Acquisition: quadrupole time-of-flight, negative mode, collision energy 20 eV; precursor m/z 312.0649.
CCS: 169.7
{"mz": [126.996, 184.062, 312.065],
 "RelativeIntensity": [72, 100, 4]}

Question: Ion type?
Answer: [M-H]-
Question: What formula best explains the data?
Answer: C14H16ClNO5
Question: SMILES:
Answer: O=C(O)C1CN(C(=O)CCOc2ccccc2Cl)CCO1
Question: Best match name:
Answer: 4-[3-(2-chlorophenoxy)propanoyl]morpholine-2-carboxylic acid
